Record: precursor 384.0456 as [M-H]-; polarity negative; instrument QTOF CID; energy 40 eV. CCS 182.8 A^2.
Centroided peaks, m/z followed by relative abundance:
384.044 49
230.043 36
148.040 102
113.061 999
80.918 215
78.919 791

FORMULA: C16H20BrNO5
SMILES: COc1cc(Br)c(CNC(=O)C2(C(=O)O)CC2(C)C)cc1OC
